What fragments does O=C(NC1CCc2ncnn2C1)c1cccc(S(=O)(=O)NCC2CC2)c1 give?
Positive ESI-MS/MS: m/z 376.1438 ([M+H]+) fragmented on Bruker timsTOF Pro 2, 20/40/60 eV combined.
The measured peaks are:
productMz <- c(376.1446, 122.0718, 184.0072, 322.0972, 140.0822, 105.0342, 238.0539, 168.9959, 242.1167, 121.0289, 104.0262)
ab <- c(100, 24, 16, 16, 7, 7, 5, 4, 4, 3, 2)
